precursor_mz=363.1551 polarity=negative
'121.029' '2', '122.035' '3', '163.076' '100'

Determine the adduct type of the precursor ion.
[M+HCOO]-
Based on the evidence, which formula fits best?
C17H22N2O4
Best-matching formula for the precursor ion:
C18H23N2O6-
Which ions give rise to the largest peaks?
163.076 C10H11O2-
What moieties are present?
amide; lactam; benzene ring
Elucidated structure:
CC1(C)Cc2cccc(OCCNC(=O)C3CCC(=O)N3)c2O1
Instrument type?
Bruker timsTOF Pro 2
Collision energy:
stepped 20/40/60 eV
CCS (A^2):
189.4
